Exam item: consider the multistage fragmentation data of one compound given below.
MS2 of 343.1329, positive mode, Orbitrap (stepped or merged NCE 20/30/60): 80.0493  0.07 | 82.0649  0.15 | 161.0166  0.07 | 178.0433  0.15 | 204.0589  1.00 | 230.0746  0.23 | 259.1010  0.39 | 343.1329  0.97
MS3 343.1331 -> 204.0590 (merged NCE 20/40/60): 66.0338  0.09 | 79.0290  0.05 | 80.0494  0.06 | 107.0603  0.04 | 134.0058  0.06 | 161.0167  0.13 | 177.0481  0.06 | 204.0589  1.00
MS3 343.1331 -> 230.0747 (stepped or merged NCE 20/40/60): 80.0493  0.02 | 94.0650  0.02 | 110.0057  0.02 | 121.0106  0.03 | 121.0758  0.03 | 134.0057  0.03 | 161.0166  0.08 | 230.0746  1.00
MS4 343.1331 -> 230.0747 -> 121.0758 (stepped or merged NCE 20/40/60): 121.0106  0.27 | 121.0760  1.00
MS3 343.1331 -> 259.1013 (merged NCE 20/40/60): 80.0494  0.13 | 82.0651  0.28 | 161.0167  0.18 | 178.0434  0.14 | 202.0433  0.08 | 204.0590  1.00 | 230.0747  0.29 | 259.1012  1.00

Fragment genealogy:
C16H19N6OS+ -(C6H9N3O)-> C10H10N3S+
C16H19N6OS+ -(C4H7N3O)-> C12H12N3S+
C16H19N6OS+ -(C3H4N2O)-> C13H15N4S+
{"adduct": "[M+H]+", "formula": "C16H18N6OS", "smiles": "Cc1nc(CN2CCN(c3ccc(-c4cccs4)nn3)CC2)no1"}
